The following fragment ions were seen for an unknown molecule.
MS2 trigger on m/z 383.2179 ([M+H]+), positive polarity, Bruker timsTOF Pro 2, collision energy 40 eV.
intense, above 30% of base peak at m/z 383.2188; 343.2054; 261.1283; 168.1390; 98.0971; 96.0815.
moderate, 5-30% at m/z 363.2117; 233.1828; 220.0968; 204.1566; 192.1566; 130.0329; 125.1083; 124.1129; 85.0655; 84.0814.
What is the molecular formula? C17H32F2N2O3S
What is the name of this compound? N-(3,3-difluoro-2,2-dimethylpentyl)-1-(oxane-4-sulfonyl)piperidin-4-amine
What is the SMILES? CCC(F)(F)C(C)(C)CNC1CCN(S(=O)(=O)C2CCOCC2)CC1
